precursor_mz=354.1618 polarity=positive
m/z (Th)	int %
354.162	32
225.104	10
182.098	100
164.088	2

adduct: [M+H]+
formula: C20H20FN3O2
precursor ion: C20H21FN3O2+
rdbe: 12
smiles: CC(NC(=O)N1CCOC(c2cccc(F)c2)C1)c1cccc(C#N)c1
instrument: Bruker timsTOF Pro 2
collision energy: 20 eV
ccs: 186.1
